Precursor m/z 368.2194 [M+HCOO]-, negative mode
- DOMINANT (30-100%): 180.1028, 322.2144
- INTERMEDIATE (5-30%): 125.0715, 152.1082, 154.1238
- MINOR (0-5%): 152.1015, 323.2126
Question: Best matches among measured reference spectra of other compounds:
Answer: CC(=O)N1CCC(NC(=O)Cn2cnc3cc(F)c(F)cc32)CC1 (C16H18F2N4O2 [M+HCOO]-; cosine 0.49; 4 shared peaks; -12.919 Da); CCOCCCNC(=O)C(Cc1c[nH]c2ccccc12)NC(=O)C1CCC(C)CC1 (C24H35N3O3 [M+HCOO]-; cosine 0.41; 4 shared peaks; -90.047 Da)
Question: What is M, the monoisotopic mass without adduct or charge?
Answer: 323.2209
Question: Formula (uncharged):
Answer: C17H29N3O3
Question: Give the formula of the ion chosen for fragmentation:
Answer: C18H30N3O5-
Question: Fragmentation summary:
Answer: 322.2144 C17H28N3O3-; 180.1028 C10H14NO2-; 154.1238 C9H16NO-; 152.1082 C9H14NO-; 125.0715 C6H9N2O-
Question: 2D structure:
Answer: CC(=O)N1CCC(NC(=O)NC2(CO)CC3CCC2CC3)CC1
Question: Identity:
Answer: 3-(1-acetylpiperidin-4-yl)-1-[2-(hydroxymethyl)bicyclo[2.2.2]octan-2-yl]urea
Question: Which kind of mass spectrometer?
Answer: Bruker timsTOF Pro 2
Question: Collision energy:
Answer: 40 eV
Question: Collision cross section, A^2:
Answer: 192.7
